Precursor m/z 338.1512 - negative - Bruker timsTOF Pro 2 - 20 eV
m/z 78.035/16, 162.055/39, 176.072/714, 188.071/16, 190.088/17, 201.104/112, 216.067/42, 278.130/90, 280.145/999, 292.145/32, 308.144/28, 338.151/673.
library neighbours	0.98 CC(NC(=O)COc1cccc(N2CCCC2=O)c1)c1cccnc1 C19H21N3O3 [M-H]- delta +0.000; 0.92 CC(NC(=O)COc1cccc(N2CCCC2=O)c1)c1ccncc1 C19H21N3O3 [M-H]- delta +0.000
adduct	[M+HCOO]-
neutral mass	293.1540
formula	C15H20FN3O2
rdbe	7
smiles	O=C1NCCN1C1CCN(Cc2cc(O)cc(F)c2)CC1
